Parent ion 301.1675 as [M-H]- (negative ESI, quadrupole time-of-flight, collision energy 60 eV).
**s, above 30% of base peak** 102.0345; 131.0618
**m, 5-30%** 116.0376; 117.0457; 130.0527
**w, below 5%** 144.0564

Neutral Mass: 302.1743
Fragments: 131.0618 C8H7N2-; 130.0527 C8H6N2-; 117.0457 C7H5N2-; 116.0376 C7H4N2-; 102.0345 C7H4N-
Formula: C16H22N4O2
Groups: amide, benzene ring, imidazole
Smiles: CC(=O)NC(C(=O)NCc1nc2ccccc2n1C)C(C)C
